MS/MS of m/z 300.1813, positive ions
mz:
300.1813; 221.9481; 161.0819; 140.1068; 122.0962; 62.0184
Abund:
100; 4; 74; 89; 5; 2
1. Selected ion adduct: [M+H]+
2. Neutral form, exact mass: 299.1746
3. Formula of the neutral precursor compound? C16H21N5O
4. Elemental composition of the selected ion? C16H22N5O+
5. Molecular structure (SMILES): O=C(CCC1CCNCC1)Nc1ccc(-c2ncn[nH]2)cc1
6. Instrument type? Orbitrap ID-X
7. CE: 20% (normalized)
